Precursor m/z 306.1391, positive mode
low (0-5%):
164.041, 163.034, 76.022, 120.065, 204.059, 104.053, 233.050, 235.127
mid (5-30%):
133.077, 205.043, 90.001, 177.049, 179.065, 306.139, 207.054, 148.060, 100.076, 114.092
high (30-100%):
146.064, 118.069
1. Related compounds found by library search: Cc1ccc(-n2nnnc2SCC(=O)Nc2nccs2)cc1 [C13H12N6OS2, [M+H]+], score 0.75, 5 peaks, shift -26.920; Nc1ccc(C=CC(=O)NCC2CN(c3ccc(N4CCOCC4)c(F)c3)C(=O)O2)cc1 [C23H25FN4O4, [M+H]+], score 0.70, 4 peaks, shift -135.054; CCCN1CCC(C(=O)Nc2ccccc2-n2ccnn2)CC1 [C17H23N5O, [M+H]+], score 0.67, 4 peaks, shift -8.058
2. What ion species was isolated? [M+H]+
3. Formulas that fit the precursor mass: C9H22F2N3O4P (+0.7 ppm), C14H25ClNO2P (+2.2 ppm), C14H19N5OS (+2.6 ppm), C12H21FN3O3P (+4.5 ppm), C10H19N5O6 (-5.6 ppm); 28 CHNOPSFCl formulas within 10 ppm
4. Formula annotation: C14H19N5OS
5. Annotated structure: c1cc(C)ccc1-n1nnnc1SCC(=O)NC(C)CC
6. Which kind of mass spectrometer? Bruker timsTOF Pro 2
7. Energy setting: 20 eV
8. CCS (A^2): 174.4
